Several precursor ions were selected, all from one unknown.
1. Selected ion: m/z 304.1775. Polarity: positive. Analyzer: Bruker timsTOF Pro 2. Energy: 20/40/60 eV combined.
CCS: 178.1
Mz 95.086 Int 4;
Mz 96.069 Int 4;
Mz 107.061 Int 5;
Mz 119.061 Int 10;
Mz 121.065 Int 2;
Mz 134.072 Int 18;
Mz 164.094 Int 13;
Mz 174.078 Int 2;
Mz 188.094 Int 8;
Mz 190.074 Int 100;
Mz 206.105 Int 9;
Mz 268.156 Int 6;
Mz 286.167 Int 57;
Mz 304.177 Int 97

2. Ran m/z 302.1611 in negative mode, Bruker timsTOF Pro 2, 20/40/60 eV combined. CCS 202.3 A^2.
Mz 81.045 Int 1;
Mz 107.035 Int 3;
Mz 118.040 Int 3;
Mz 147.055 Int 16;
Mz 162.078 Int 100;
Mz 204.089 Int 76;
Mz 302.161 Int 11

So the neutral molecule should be 303.1702 from 304.1775 as [M+H]+; 303.1684 from 302.1611 as [M-H]-.
Deduce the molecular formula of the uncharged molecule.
C15H21N5O2
Annotate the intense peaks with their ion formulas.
from the [M-H]- precursor, 204.089 C9H10N5O-, 162.078 C7H8N5-, 118.040 C6H4N3-
Structure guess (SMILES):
Cn1ccnc1-c1cc(NC(=O)CC2(O)CCCCC2)[nH]n1
